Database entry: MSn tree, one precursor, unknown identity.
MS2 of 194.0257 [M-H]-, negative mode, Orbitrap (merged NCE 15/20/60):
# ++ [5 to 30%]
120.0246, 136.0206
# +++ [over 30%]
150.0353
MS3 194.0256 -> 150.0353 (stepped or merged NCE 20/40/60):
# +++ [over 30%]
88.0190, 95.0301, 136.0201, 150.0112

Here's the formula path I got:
C9H5FNO3- -(CO2)-> C8H5FNO-
Q: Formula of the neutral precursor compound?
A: C9H6FNO3
Q: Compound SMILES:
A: O=C(O)Cc1noc2ccc(F)cc12
